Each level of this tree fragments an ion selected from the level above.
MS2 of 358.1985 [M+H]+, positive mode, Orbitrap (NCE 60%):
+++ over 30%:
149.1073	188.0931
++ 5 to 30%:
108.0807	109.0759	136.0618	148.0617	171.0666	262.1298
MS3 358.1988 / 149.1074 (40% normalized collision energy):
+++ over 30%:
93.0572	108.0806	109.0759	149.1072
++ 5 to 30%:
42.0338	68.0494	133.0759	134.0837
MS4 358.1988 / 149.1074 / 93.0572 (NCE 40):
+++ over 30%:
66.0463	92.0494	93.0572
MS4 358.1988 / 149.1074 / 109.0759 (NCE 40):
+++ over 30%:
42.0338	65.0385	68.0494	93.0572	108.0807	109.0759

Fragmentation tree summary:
C17H24N7O2+, minus C8H11N5O2 gives C9H13N2+, minus C3H6N gives C6H7N+
C17H24N7O2+, minus C8H11N5O2 gives C9H13N2+, minus C3H4 gives C6H9N2+
{"formula": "C17H23N7O2", "smiles": "Cc1n[nH]c(C)c1C1CCCN1c1ncnc2c1ncn2C(CO)CO"}
